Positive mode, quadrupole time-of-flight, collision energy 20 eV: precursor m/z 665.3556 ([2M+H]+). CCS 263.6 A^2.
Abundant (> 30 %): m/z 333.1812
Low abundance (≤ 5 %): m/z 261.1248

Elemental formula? C18H24N2O4
Predicted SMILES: c1c(CNC(=O)N2CCC(OC3CCC3)CC2)cccc1C(=O)O
